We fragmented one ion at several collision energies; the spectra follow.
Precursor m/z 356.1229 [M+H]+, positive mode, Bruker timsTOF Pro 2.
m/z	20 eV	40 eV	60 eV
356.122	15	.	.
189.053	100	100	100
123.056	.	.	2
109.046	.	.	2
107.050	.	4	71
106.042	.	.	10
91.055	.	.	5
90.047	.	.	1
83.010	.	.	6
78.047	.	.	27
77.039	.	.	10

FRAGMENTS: 189.053 C9H8F3O+, 77.039 C6H5+
FORMULA: C16H16F3N3O3
SMILES: Cc1nc(C(=O)NCc2ccc(OCC(F)(F)F)cc2)c(=O)[nH]c1C
NAME: 5,6-dimethyl-3-oxo-N-{[4-(2,2,2-trifluoroethoxy)phenyl]methyl}-3,4-dihydropyrazine-2-carboxamide
